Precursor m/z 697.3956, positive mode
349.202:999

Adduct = [2M+H]+
Formula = C21H24N4O
Precursor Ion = C42H49N8O2+
Instrument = Bruker timsTOF Pro 2
Collision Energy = 20 eV
Ccs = 263.2
